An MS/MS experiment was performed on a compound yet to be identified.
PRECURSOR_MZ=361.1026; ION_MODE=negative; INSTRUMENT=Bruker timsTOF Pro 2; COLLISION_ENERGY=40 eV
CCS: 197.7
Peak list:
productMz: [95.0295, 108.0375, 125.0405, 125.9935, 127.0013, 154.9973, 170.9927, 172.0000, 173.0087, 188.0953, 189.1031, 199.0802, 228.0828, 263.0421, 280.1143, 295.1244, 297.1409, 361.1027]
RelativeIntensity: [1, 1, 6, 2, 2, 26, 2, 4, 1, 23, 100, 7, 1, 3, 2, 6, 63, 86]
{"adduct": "[M-H]-", "formula": "C18H19FN2O3S", "smiles": "Cc1ccc(F)cc1S(=O)(=O)Nc1ccc(C(=O)N2CCCC2)cc1"}
